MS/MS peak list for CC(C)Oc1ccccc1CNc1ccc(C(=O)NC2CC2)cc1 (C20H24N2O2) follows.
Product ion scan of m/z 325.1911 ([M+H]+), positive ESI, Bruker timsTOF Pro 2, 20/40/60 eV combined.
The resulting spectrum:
77.0386|0.16 [C6H5+] 79.0543|0.11 [C6H7+] 91.0547|0.03 [C7H7+] 107.0495|1.00 [C7H7O+] 120.0449|0.04 [C7H6NO+] 121.0650|0.03 [C8H9O+] 149.0965|0.18 [C10H13O+] 180.0813|0.03 [C13H10N+] 197.0832|0.04 [C13H11NO+] 226.0867|0.13 [C14H12NO2+] 268.1336|1.00 [C17H18NO2+] 325.1909|0.05 [C20H25N2O2+]
